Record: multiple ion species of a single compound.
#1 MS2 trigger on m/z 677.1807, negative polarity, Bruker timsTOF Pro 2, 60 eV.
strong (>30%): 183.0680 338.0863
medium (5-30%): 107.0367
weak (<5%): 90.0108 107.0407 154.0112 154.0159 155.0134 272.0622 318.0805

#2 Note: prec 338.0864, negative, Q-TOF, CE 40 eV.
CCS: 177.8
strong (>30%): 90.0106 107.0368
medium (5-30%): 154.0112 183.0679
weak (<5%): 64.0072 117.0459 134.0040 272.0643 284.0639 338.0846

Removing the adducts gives 339.0940 from 677.1807 as [2M-H]-, 339.0937 from 338.0864 as [M-H]-.
1. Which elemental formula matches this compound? C17H11F2N5O
2. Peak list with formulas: from the [M-H]- precursor, 183.0679 C10H7N4-, 154.0112 C7H2F2NO-, 107.0368 C4H3N4-
3. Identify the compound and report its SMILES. N#Cc1cnn(-c2cccc(C(=O)Nc3ccc(F)c(F)c3)c2)c1N
